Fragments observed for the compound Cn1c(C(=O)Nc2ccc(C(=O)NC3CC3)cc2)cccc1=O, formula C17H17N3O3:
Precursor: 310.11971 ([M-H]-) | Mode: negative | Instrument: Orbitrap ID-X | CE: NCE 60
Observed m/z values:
41.99834 15 CNO-
78.03490 4 C5H4N-
80.02673 19
81.03458 12
82.02982 3 C4H4NO-
92.05062 45 C6H6N-
108.04565 100 C6H6NO-
118.03005 17 C7H4NO-
